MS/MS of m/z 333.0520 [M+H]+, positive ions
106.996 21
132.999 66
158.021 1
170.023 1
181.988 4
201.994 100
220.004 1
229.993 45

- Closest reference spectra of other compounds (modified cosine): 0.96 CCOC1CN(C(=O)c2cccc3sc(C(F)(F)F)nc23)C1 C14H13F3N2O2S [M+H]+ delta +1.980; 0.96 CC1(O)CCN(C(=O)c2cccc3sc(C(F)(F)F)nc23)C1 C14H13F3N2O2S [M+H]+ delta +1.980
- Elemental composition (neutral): C13H11F3N2O3S
- Precursor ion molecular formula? C13H12F3N2O3S+
- Connectivity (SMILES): O=C(c1cccc2sc(C(F)(F)F)nc12)N1CC(O)(CO)C1
- Which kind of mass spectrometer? Bruker timsTOF Pro 2
- Energy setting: 60 eV
- Collision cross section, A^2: 166.8
